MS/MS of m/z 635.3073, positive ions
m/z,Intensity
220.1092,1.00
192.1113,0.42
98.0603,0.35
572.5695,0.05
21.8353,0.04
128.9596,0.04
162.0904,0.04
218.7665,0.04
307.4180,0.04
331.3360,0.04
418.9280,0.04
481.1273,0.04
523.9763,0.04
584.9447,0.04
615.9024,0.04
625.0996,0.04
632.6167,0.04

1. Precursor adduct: [2M+H]+
2. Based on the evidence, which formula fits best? C15H19N5O3
3. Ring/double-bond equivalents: 9
4. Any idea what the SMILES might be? Cc1conc1NC(=O)C1CC(=O)N(C)C1c1cnn(C)c1C
5. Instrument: Bruker timsTOF Pro 2
6. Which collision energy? 60 eV
7. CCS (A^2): 254.1
